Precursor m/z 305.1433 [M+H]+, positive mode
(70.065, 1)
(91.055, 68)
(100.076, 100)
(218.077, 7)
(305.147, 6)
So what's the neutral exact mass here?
304.1358
Which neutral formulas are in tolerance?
C15H20N4OS (+0.8 ppm), C11H23ClF2N2O3 (-1.7 ppm), C13H22FN2O3P (+2.7 ppm), C13H25N2O2PS (-4.6 ppm); 15 CHNOPSFCl formulas within 5 ppm
Molecular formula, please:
C15H20N4OS
Formula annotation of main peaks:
91.055 C7H7+
Anything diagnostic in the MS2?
91.055 = benzyl/tropylium
Candidate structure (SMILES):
Cn1c(CN2CCOCC2)nnc1SCc1ccccc1
Instrument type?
Orbitrap ID-X
CE:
NCE 30%
